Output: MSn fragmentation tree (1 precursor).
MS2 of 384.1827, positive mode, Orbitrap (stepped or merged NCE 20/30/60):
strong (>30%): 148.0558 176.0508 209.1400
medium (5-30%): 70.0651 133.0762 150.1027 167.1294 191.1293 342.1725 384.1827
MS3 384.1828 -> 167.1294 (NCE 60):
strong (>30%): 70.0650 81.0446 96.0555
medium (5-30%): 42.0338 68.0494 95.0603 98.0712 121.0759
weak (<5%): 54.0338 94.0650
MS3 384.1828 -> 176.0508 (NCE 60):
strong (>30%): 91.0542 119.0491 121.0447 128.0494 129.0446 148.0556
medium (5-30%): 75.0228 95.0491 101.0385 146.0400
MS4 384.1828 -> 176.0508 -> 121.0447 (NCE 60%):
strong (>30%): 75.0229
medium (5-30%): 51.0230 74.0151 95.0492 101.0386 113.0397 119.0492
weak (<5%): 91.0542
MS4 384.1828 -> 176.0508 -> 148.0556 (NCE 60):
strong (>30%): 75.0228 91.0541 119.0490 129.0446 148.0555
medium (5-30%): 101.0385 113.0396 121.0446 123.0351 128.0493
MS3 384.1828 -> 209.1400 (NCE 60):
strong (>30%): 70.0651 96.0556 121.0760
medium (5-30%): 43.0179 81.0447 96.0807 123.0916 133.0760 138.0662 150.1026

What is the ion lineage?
C20H23FN5O2+ -(C12H8FNO2)-> C8H15N4+
C20H23FN5O2+ -(C10H16N4O)-> C10H7FNO+ -(C2HNO)-> C8H6F+
C20H23FN5O2+ -(C10H16N4O)-> C10H7FNO+ -(CO)-> C9H7FN+
C20H23FN5O2+ -(C10H6FNO)-> C10H17N4O+
ADDUCT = [M+H]+
FORMULA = C20H22FN5O2
SMILES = C(=O)(Cc1c[nH]c2cc(F)ccc12)N1CCCC(c2[nH]ncc2NC(C)=O)C1
